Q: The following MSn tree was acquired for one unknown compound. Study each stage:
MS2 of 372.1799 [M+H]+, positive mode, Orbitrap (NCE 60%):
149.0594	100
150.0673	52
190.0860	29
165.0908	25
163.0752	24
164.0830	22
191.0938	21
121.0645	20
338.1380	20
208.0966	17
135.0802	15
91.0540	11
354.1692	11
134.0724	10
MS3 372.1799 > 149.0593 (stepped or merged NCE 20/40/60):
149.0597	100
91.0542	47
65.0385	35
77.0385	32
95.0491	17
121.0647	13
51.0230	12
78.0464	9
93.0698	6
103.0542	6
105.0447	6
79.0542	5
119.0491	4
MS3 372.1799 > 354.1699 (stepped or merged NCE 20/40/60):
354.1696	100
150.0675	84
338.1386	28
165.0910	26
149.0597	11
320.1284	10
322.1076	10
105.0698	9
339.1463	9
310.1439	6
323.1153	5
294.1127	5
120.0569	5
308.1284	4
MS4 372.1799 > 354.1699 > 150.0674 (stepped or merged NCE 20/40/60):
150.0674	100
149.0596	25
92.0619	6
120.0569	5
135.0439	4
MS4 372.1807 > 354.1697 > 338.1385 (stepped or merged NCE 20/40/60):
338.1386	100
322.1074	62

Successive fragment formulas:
C21H26NO5+ -(C12H17NO3)-> C9H9O2+
C21H26NO5+ -(H2O)-> C21H24NO4+ -(C12H14NO2)-> C9H10O2+
C21H26NO5+ -(H2O)-> C21H24NO4+ -(CH4)-> C20H20NO4+
1. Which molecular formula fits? C21H25NO5
2. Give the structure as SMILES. COc1cc2c(cc1OC)C1Cc3ccc(OC)c(OC)c3C[N+]1([O-])CC2
3. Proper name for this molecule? Corynoxidine
